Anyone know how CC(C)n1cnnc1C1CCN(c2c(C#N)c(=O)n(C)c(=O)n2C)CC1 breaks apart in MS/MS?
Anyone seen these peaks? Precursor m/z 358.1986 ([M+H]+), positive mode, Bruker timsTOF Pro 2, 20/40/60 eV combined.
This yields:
358.199, 75 C17H24N7O2+ | 316.153, 100 C14H18N7O2+ | 288.122, 12 C12H14N7O2+ | 273.110, 11 | 259.131, 5 C12H15N6O+ | 216.088, 4 | 214.109, 7 | 168.077, 4 C7H10N3O2+ | 151.098, 7 C7H11N4+ | 109.041, 6 C5H5N2O+ | 108.056, 4 C5H6N3+ | 82.029, 7
CCS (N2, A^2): 185.7
